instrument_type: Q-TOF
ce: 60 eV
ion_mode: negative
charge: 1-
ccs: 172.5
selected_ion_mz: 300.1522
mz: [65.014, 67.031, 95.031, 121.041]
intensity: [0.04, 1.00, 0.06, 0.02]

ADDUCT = [M-H]-
FORMULA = C17H20FN3O
FRAGMENTS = 95.031 C6H4F-, 65.014 C3HN2-
SMILES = O=C(CCn1cccn1)NC(c1ccc(F)cc1)C1CCC1
